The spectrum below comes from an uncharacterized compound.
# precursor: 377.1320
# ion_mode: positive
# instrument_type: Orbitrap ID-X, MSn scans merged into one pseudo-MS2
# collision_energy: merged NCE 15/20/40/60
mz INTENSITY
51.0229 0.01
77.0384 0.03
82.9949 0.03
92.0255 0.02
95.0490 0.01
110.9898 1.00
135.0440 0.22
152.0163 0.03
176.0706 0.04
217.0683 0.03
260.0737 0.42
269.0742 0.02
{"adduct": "[M+H]+", "formula": "C22H20N2O2S", "smiles": "COc1ccc(C(CNC(=O)c2cccs2)c2c[nH]c3ccccc23)cc1"}
